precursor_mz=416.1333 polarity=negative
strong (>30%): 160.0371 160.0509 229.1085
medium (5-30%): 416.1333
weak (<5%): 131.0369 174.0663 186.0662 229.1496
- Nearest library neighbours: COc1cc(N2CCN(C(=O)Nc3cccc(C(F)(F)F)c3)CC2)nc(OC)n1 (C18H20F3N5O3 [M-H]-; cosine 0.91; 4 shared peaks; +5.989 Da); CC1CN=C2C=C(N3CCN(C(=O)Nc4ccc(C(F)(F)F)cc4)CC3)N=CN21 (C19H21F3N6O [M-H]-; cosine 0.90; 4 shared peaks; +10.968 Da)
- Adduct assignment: [M-H]-
- Candidate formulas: C14H28NO11P (+1.4 ppm), C20H18F3N5O2 (-1.6 ppm), C14H26ClF2N5O3S (-1.7 ppm), C17H24F5NO3S (+2.1 ppm); 80 CHNOPSFCl formulas within 5 ppm
- MolecularFormula: C20H18F3N5O2
- Tentative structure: O=C(Nc1ccc(C(F)(F)F)cc1)N1CCN(c2ccc(-c3ccco3)nn2)CC1
- MS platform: Orbitrap ID-X
- Energy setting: NCE 20/30/60 merged
